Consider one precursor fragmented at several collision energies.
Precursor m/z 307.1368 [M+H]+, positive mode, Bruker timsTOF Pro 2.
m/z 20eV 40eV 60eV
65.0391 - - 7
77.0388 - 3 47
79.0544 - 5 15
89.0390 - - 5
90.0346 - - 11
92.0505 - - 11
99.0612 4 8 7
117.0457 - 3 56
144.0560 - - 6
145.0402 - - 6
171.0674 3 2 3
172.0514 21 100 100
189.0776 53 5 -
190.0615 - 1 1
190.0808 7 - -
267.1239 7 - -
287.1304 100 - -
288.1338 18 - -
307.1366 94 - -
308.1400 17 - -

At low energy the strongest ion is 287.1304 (C15H16FN4O+), but at high energy 172.0514 (C9H6N3O+) outgrows it.
What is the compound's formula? C15H16F2N4O
Structure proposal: O=C(NC1CCC(F)(F)CC1)c1ncn(-c2ccccc2)n1
